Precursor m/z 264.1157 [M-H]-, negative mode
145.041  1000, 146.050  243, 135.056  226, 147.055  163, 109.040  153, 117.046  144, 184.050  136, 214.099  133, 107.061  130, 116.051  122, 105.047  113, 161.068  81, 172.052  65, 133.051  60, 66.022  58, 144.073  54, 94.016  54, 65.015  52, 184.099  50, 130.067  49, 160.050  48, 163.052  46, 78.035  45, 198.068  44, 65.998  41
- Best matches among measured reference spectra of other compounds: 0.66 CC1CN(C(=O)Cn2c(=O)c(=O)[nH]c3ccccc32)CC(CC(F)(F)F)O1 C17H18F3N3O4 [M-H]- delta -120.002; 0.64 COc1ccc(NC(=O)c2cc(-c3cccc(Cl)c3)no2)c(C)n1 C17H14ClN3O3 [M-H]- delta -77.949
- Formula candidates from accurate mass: C13H16FN3O2 (+1.2 ppm), C8H17ClFN7 (+4.4 ppm), C11H21FNO3P (-5.0 ppm); 11 CHNOPSFCl formulas within 10 ppm
- What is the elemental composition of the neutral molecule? C13H16FN3O2
- What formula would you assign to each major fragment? 214.099 C12H12N3O-, 184.050 C10H6N3O-, 172.052 C9H6N3O-, 147.055 C8H7N2O-, 145.041 C8H5N2O-, 135.056 C7H7N2O-, 117.046 C7H5N2-, 107.061 C6H7N2-
- What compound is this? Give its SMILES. OCC1CC(F)CN1Cc1ccc(-c2ccn[nH]2)o1
- Instrument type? Bruker timsTOF Pro 2
- Which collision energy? 40 eV
- CCS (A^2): 159.2
